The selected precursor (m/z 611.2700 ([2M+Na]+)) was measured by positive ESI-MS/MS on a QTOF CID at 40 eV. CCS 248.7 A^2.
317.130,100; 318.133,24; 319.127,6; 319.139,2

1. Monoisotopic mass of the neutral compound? 294.1402
2. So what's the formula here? C15H22N2O2S
3. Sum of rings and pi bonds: 6
